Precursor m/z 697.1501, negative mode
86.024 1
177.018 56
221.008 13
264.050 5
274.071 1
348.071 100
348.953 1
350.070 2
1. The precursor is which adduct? [2M-H]-
2. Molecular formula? C17H16FNO4S
3. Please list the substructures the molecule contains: carboxylic acid; amide; benzene ring; morpholine; thiophene; aryl fluoride
4. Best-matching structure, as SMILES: O=C(O)CC1CN(C(=O)c2ccc(-c3ccc(F)cc3)s2)CCO1
5. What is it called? 2-{4-[5-(4-fluorophenyl)thiophene-2-carbonyl]morpholin-2-yl}acetic acid
6. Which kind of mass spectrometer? Bruker timsTOF Pro 2
7. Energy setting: stepped 20/40/60 eV
8. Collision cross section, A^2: 244.9
